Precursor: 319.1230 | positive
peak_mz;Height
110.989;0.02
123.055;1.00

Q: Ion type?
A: [M+H]+
Q: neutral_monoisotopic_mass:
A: 318.1150
Q: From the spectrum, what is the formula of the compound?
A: C15H18N4O2S
Q: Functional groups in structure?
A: amide; piperazine; thiophene; pyrazole
Q: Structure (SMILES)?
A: Cc1c(C(=O)N2CCN(C(=O)c3ccsc3)CC2)cnn1C
Q: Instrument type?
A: Bruker timsTOF Pro 2
Q: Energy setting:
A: 20 eV
Q: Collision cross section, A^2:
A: 176.2
